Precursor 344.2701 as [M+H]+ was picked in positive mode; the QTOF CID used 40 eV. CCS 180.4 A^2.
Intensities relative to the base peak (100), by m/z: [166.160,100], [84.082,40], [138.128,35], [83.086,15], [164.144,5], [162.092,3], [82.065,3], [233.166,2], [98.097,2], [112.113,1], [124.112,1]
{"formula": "C21H33N3O", "smiles": "c1(C2OCCCC2NC2CCN(C3CCCCC3)CC2)ccncc1"}
